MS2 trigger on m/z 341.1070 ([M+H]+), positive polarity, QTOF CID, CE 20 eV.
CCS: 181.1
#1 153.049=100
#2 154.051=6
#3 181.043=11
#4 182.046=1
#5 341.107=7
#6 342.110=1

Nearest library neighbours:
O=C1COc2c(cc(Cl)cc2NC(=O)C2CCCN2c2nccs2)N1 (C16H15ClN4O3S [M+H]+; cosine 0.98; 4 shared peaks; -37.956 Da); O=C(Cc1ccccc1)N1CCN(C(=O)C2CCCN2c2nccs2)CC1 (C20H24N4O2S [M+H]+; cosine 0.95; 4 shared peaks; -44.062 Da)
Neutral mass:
340.0994
Formula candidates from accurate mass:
C17H16N4O2S (+1.0 ppm), C8H16F4N4O6 (-2.6 ppm), C16H20O6S (+4.9 ppm), C14H18Cl2N6 (+8.0 ppm); 89 CHNOPSFCl formulas within 10 ppm
Elemental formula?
C17H16N4O2S
What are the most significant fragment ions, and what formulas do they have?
153.049 C7H9N2S+
Please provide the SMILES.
c1csc(N2CCCC2c2nc(-c3ccc4c(c3)CCO4)no2)n1
